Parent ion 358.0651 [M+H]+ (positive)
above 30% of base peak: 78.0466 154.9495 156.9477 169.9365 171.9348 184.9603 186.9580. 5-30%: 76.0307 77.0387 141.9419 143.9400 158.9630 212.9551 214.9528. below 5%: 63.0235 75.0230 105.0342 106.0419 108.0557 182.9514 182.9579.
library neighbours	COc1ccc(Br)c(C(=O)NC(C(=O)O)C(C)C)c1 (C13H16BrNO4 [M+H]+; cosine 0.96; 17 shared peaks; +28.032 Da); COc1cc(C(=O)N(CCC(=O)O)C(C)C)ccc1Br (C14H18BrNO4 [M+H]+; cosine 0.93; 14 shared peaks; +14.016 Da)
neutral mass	357.0576
formula	C15H20BrNO4
fragments	212.9551 C8H6BrO2+, 184.9603 C7H6BrO+, 169.9365 C6H3BrO+, 154.9495 C6H4Br+, 141.9419 C5H3Br+, 78.0466 C6H6+, 77.0387 C6H5+, 76.0307 C6H4+
diagnostic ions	105.0342 = benzoyl, 77.0387 = phenyl
smiles	COC(=O)C(C)(CCC)NC(=O)c1cc(OC)ccc1Br
instrument	Bruker timsTOF Pro 2
collision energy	60 eV
ccs	170.3
